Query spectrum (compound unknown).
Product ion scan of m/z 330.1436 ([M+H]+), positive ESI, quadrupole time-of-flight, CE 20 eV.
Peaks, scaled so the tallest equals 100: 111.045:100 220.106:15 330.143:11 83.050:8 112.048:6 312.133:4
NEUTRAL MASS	329.1351
FORMULA	C15H18F3N3O2
RDBE	7
SMILES	OCc1ccc(CN2CCC(n3ccc(C(F)(F)F)n3)CC2)o1
NAME	[5-({4-[3-(trifluoromethyl)-1H-pyrazol-1-yl]piperidin-1-yl}methyl)furan-2-yl]methanol
